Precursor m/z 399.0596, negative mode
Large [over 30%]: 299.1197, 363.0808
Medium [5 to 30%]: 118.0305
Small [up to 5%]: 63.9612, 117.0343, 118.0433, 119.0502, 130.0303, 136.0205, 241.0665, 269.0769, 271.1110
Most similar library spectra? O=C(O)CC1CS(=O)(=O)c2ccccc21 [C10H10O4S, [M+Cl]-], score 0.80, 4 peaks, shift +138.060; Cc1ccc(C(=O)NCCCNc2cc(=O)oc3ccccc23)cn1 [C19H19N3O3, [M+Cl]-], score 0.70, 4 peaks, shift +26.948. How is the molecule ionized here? [M+Cl]-. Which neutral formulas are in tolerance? C17H23ClF2S2 (+1.2 ppm), C17H17FN2O4S (+2.5 ppm), C17H12N6O4 (-5.0 ppm), C14H18F6O2S (-8.2 ppm), C13H21Cl2F3N2O2 (-8.3 ppm); 139 CHNOPSFCl formulas within 10 ppm. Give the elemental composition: C17H17FN2O4S. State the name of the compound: 1-(1,2-benzoxazol-3-yl)-N-[1-(3-fluoro-4-methoxyphenyl)ethyl]methanesulfonamide. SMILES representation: c1cccc2onc(CS(=O)(=O)NC(C)c3ccc(OC)c(F)c3)c12. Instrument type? Bruker timsTOF Pro 2. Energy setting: 20/40/60 eV combined. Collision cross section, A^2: 262.4.
